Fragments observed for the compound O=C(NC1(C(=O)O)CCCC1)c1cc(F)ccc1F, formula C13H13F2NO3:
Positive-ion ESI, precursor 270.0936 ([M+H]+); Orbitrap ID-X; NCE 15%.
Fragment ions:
[141.0149, 6] <C7H3F2O+>
[224.0879, 100] <C12H12F2NO+>
[252.0828, 8] <C13H12F2NO2+>
[270.0935, 7] <C13H14F2NO3+>
